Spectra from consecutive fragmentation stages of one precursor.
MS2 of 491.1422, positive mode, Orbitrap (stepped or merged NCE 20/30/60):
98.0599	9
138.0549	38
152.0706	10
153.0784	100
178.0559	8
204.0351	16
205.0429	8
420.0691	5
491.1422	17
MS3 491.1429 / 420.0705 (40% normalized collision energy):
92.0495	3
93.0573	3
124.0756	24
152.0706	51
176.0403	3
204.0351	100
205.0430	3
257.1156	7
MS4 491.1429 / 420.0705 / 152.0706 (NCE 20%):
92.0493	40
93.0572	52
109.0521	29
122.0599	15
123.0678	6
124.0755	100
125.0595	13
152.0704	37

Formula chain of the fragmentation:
C22H27N4O5S2+, minus C4H9N gives C18H18N3O5S2+, minus C10H8N2O3S2 gives C8H10NO2+
ADDUCT: [M+H]+
FORMULA: C22H26N4O5S2
CLASS: Sulfanilides
SMILES: COc1ccc(NS(=O)(=O)c2cc(-c3nc(C)c(C(=O)N4CCCC4)s3)n(C)c2)c(OC)c1
